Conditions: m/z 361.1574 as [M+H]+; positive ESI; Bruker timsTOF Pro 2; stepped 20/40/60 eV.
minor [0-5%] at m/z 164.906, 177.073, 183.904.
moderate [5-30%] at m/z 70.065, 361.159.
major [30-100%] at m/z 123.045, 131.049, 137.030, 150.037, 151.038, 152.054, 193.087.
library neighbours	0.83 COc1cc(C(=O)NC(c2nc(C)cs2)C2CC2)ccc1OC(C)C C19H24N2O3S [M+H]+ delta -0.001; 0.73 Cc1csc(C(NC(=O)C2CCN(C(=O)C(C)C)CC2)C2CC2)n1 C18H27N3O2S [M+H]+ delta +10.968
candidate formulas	C19H24N2O3S (-1.8 ppm), C14H24F4N2O2S (+1.8 ppm), C13H30Cl2N4OS (-4.5 ppm), C20H22F2N2S (+8.2 ppm), C10H21N10O3P (-9.6 ppm); 90 CHNOPSFCl formulas within 10 ppm
formula	C19H24N2O3S
fragments	152.054 C8H10NS+; 150.037 C8H8NS+; 137.030 C7H7NS+; 131.049 C9H7O+
name	N-cyclopropyl-3-({[2-(propan-2-yloxy)phenyl]methyl}amino)benzene-1-sulfonamide
smiles	CC(C)Oc1ccccc1CNc1cccc(S(=O)(=O)NC2CC2)c1
